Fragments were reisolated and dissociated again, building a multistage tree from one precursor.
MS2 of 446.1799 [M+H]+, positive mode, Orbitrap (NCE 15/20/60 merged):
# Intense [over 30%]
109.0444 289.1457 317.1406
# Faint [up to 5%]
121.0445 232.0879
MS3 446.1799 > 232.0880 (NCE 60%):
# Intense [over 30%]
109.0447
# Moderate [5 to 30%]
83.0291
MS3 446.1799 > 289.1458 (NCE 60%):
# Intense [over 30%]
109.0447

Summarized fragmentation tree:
C22H23F3N5O2+ -(C10H12F2N2O)-> C12H11FN3O+
C22H23F3N5O2+ -(C7H5F2NO)-> C15H18FN4O+
1. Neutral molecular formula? C22H22F3N5O2
2. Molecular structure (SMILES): c1ccc(F)c(NC(=O)CN(CC)C(=O)c2nnn(Cc3ccc(F)cc3)c2CC)c1F
